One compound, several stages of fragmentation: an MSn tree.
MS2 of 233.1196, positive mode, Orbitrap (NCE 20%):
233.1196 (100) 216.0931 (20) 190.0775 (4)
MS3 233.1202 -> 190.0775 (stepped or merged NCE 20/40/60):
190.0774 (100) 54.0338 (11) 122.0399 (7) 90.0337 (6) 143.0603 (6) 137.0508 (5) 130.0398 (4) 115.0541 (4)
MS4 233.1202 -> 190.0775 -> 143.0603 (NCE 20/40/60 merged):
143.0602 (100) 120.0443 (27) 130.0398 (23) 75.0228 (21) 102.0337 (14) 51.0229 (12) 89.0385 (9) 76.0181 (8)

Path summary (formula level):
C12H14FN4+ -(C2H5N)-> C10H9FN3+ -(CH2FN)-> C9H7N2+
Q: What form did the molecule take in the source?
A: [M+H]+
Q: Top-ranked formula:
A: C12H13FN4
Q: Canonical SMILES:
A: c1(F)ccccc1-c1nnc2n1CC(N)CC2
